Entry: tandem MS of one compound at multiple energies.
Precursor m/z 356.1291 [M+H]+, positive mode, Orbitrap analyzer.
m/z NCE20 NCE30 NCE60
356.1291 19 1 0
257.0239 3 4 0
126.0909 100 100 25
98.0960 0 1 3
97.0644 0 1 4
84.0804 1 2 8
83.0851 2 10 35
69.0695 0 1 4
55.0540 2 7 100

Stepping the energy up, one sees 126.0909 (C7H12NO+) lose its lead to 55.0540 (C4H7+).
1. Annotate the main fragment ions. 126.0909 C7H12NO+, 83.0851 C6H11+, 55.0540 C4H7+
2. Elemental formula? C17H23Cl2N3O
3. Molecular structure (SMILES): CC1CCN(C(=O)N2CCN(c3cc(Cl)ccc3Cl)CC2)CC1
4. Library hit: 4-(2,5-dichlorophenyl)piperazinyl 4-methylpiperidyl ketone
